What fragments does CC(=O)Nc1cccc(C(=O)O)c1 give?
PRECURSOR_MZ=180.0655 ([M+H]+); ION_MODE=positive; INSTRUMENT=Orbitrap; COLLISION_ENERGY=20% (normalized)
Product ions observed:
abundant:
162.0546 [C9H8NO2+]
less abundant:
180.0653 [C9H10NO3+], 152.0702 [C8H10NO2+], 138.0546 [C7H8NO2+], 94.0647 [C6H8N+]
